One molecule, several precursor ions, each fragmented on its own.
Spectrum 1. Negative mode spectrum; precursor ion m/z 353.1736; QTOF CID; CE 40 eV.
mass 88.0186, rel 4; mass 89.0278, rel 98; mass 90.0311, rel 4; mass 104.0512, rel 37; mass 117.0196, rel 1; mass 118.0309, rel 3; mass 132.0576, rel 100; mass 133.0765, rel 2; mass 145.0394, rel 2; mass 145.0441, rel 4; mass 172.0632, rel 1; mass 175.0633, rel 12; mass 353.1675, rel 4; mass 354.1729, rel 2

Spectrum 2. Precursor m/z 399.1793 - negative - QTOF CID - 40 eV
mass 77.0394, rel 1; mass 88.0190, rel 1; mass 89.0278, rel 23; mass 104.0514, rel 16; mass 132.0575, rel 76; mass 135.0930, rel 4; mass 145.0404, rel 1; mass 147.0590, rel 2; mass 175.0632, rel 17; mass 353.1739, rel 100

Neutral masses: 354.1809 from 353.1736 as [M-H]-, 354.1811 from 399.1793 as [M+HCOO]-.
Q: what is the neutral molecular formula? C18H22N6O2. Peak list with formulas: from the [M-H]- precursor, 175.0633 C8H7N4O-, 132.0576 C7H6N3-, 104.0512 C7H6N-, 89.0278 C6H3N-, 88.0186 C6H2N-. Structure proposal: Cn1nccc1C1OCCCC1CNC(=O)c1ccc2nnn(C)c2c1.
